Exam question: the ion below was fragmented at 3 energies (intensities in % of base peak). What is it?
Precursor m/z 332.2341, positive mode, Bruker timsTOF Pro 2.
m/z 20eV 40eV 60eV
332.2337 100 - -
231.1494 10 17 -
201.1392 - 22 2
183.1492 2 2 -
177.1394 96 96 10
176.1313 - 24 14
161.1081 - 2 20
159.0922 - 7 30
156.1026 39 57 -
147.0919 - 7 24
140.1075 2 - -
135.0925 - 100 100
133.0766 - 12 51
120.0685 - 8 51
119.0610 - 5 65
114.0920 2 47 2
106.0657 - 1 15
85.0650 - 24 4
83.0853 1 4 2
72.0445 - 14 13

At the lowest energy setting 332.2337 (C19H30N3O2+) is the base peak; at the highest, 135.0925 (C8H11N2+) is.
{"adduct": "[M+H]+", "formula": "C19H29N3O2", "name": "N-[3-(2,5-dimethyl-2,3,4,5-tetrahydro-1H-1,5-benzodiazepin-1-yl)-3-oxopropyl]-2,2-dimethylpropanamide", "smiles": "CC1CCN(C)c2ccccc2N1C(=O)CCNC(=O)C(C)(C)C"}
